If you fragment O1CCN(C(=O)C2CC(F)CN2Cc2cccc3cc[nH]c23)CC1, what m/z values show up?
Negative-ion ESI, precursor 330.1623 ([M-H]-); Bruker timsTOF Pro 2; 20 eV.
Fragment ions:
ProductMz:
110.0249, 129.0582, 130.0657, 179.0827, 195.0924, 223.0885, 241.0976, 310.1562, 330.1623
Rel. Int.:
22, 37, 202, 131, 106, 170, 33, 999, 707
label:
C5H4NO2-, C9H7N-, C9H8N-, C9H11N2O2-, C13H11N2-, -, C14H13N2O2-, C18H20N3O2-, C18H21FN3O2-
